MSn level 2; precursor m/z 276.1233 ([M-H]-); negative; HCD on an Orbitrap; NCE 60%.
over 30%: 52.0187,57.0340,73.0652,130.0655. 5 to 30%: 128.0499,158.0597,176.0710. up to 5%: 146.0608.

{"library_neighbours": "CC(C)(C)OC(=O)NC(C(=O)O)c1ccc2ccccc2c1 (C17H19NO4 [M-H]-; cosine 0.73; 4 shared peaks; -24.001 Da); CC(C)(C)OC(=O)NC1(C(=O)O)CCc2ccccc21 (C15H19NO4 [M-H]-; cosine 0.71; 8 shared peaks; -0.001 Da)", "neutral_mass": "277.1314", "formula": "C15H19NO4", "fragments": "176.0710 C10H10NO2-, 158.0597 C10H8NO-, 146.0608 C9H8NO-, 130.0655 C9H8N-, 128.0499 C9H6N-, 73.0652 C4H9O-, 57.0340 C3H5O-, 52.0187 C3H2N-", "groups": "carboxylic acid, carbamate, benzene ring", "smiles": "N1(C(=O)OC(C)(C)C)c2ccccc2CCC1C(=O)O"}
